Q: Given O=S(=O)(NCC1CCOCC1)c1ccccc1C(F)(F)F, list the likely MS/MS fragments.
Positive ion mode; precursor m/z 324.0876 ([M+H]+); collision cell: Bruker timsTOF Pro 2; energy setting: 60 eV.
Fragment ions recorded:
77.0392/2%, 79.0548/9%, 81.0703/8%, 95.0297/8%, 99.0816/7%, 102.0344/5%, 125.0200/3%, 145.0268/100%
CCS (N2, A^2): 159.7
